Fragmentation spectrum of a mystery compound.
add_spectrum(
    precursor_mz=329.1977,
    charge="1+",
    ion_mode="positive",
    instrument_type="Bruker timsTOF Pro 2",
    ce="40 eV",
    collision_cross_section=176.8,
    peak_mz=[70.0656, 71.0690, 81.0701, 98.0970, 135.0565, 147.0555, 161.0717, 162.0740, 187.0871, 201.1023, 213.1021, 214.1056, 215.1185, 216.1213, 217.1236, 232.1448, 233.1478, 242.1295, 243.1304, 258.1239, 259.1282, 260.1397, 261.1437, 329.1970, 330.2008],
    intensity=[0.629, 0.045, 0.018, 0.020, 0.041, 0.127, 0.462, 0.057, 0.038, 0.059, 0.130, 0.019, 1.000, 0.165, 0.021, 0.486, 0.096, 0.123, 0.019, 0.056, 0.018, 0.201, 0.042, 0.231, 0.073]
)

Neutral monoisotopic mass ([M+H]+): 329.1977 - 1.0073 = 328.1904 Da
30 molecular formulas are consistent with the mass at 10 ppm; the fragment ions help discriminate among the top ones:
C9H26FN8O2P +1.2 ppm, 84%
C18H24N4O2 +1.5 ppm, 85%
C10H28N6O4S +3.5 ppm, 60%
C13H25ClN8 +4.1 ppm, 83%
C11H21FN10O +6.2 ppm, 84%
C18H24N4O2 and C11H21FN10O tie on the fragments. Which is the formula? C18H24N4O2 (+1.5 ppm, RDBE 9).
Major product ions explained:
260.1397 C14H18N3O2+, loss of C4H7N
232.1448 C13H18N3O+, loss of C5H7NO
215.1185 C13H15N2O+, loss of C5H10N2O
213.1021 C13H13N2O+, loss of C5H12N2O
161.0717 C9H9N2O+, loss of C9H16N2O
147.0555 C8H7N2O+, loss of C10H18N2O
70.0656 C4H8N+, loss of C14H17N3O2; pyrrolinium (proline/pyrrolidine immonium)
Each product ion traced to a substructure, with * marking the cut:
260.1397 *C(=O)NCC1CCCN(c2nccc3occc23)C1
232.1448 *NCC1CCCN(c2nccc3occc23)C1
215.1185 *CC1CCCN(c2nccc3occc23)C1
213.1021 *CC1CCCN(c2nccc3occc23)C1
Compound: N-[(1-{furo[3,2-c]pyridin-4-yl}piperidin-3-yl)methyl]pyrrolidine-2-carboxamide. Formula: C18H24N4O2. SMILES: O=C(NCC1CCCN(c2nccc3occc23)C1)C1CCCN1.
